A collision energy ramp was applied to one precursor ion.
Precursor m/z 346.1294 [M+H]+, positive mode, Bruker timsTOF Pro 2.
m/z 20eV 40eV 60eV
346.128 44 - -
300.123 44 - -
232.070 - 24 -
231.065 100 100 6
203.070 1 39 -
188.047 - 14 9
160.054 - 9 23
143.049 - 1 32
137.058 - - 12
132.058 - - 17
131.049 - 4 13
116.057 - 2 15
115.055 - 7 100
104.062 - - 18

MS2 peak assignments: 300.123 C17H18NO4+, 231.065 C13H11O4+, 203.070 C12H11O3+, 143.049 C10H7O+, 137.058 C8H9O2+. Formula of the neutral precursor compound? C18H19NO6. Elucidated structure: COc1ccccc1OCc1ccc(C(=O)N2CCCC2C(=O)O)o1.
